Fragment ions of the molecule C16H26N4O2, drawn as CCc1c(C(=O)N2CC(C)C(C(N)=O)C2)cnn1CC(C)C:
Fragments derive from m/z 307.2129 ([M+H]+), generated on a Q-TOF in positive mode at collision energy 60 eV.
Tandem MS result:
strong (>30%): 123.0558 [C6H7N2O+]
medium (5-30%): 68.0498 [C4H6N+] 95.0608 [C5H7N2+] 108.0320 [C5H4N2O+]
weak (<5%): 68.0134 [C3H2NO+] 69.0449 [C3H5N2+] 78.0338 [C5H4N+] 83.0494 [C5H7O+] 84.0805 [C5H10N+] 96.0443 [C5H6NO+] 105.0445 [C6H5N2+] 112.0762 [C6H10NO+]
Ion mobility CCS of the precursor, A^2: 175.9
